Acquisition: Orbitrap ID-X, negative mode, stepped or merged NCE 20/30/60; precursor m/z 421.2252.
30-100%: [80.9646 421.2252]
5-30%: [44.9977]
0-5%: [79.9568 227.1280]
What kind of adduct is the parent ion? [M-H]-. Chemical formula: C20H38O7S. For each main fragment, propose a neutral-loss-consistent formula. 80.9646 HO3S-; 44.9977 CHO2-. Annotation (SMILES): CCCCC(CC)COC(=O)CC(C(=O)OCC(CC)CCCC)S(=O)(=O)O. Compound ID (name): Docusate.
